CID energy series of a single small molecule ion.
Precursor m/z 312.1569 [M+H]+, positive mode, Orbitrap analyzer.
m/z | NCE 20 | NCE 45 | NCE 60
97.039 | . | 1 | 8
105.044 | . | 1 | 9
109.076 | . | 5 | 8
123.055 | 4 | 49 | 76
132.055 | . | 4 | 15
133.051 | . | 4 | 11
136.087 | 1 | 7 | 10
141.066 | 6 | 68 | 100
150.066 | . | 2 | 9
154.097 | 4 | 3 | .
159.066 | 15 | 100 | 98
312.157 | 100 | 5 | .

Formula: C15H17N7O
Smiles: Cc1cc(C(=O)N(C)C2CN(c3nccnc3C#N)C2)nn1C
